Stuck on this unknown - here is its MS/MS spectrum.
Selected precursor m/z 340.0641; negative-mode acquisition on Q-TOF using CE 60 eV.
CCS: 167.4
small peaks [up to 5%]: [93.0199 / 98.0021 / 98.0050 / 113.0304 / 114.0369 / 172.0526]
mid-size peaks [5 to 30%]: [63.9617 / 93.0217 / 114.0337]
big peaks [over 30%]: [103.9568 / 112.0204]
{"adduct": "[M-H]-", "formula": "C13H15F4NO3S", "name": "2-[1-(4-fluorophenyl)ethanesulfonyl]-N-methyl-N-(2,2,2-trifluoroethyl)acetamide", "smiles": "CC(c1ccc(F)cc1)S(=O)(=O)CC(=O)N(C)CC(F)(F)F"}
